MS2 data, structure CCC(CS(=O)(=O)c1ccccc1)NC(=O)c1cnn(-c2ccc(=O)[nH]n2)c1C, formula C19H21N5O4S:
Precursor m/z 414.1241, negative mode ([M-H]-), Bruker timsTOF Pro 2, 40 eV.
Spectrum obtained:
MEDIUM (5-30%): [159.0945 / 216.1145]
STRONG (30-100%): [141.0026 [C6H5O2S-] / 272.1165 [C13H14N5O2-] / 218.0616 / 414.1196 / 218.0678 [C9H8N5O2-] / 230.0938]
CCS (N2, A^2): 203.9
